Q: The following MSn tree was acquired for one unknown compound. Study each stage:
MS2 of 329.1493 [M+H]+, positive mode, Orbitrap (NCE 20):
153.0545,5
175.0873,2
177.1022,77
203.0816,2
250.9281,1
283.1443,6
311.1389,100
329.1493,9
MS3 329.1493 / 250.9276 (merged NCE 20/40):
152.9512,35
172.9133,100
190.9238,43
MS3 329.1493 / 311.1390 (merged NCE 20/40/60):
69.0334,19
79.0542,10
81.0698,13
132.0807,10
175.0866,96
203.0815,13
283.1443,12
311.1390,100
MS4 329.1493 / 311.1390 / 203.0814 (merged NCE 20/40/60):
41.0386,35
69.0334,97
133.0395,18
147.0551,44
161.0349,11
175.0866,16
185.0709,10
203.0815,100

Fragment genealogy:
C18H21N2O4+, minus H2O gives C18H19N2O3+, minus C7H8O gives C11H11N2O2+
Neutral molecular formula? C18H20N2O4. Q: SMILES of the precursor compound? O=C(O)C1CC=CCC1C(=O)Nc1ccc(N2CCCC2=O)cc1.
